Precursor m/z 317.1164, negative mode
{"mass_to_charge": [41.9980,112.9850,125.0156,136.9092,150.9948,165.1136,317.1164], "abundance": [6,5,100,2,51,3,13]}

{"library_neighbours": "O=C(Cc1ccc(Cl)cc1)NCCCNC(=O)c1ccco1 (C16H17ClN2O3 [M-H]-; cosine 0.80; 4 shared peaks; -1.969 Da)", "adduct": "[M-H]-", "formula": "C16H19ClN4O", "smiles": "CCn1nc(C)c(C=NNC(=O)Cc2ccc(Cl)cc2)c1C", "instrument": "Orbitrap ID-X", "collision_energy": "NCE 30"}
